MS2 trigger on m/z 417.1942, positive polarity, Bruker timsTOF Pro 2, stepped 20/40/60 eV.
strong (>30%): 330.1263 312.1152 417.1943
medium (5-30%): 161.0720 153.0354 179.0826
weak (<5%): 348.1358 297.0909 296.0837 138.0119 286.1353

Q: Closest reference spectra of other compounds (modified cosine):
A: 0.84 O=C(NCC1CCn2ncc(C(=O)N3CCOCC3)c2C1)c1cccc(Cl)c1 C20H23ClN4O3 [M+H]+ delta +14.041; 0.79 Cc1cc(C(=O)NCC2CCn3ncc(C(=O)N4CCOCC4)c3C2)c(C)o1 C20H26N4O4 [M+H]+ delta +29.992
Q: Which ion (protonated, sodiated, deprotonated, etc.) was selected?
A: [M+H]+
Q: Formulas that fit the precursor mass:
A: C11H26F2N10O3S (-2.1 ppm), C21H25FN4O4 (+2.3 ppm), C14H30F2N6O2S2 (+7.1 ppm), C15H32N2O9S (+9.8 ppm); 133 CHNOPSFCl formulas within 10 ppm
Q: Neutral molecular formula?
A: C21H25FN4O4
Q: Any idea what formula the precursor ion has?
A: C21H26FN4O4+
Q: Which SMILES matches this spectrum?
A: COc1cccc(F)c1C(=O)NCC1CCn2ncc(C(=O)N3CCOCC3)c2C1
